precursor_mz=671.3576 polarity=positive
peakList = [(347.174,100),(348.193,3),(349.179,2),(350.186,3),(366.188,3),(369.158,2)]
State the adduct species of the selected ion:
[2M+Na]+
Suggest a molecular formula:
C20H24N2O2
Which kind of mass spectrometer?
Bruker timsTOF Pro 2
Collision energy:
60 eV
CCS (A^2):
277.3
